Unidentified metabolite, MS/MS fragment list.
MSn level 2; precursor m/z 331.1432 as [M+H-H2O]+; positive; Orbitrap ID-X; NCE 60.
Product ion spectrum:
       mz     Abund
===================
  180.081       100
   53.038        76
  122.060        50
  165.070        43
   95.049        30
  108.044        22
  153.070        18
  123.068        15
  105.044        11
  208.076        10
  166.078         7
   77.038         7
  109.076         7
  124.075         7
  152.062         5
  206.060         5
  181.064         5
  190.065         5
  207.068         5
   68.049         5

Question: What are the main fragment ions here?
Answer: 180.081 C13H10N+, 165.070 C13H9+, 153.070 C12H9+, 123.068 C7H9NO+, 122.060 C7H8NO+, 108.044 C6H6NO+, 105.044 C6H5N2+, 53.038 C4H5+
Question: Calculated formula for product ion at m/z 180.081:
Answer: C13H10N+
Question: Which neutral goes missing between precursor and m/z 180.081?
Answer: C8H9NO2
Question: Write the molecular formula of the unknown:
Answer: C21H20N2O3
Question: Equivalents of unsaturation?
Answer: 13
Question: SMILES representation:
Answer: CC(=NNC(=O)C(O)(c1ccccc1)c1ccccc1)c1ccc(C)o1
